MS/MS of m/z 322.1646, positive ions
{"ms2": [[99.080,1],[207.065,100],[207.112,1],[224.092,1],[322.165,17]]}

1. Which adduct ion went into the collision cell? [M+H]+
2. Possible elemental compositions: C17H23NO5 (-0.9 ppm), C11H24N5O4P (+2.3 ppm), C12H23F4NO4 (+3.1 ppm); 13 CHNOPSFCl formulas within 5 ppm
3. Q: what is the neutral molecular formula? C17H23NO5
4. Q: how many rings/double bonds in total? 7
5. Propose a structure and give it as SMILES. Cc1cc(C(=O)NC(C)C2CCCO2)cc(C)c1OCC(=O)O
6. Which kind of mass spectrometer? Orbitrap ID-X
7. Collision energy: 20% (normalized)
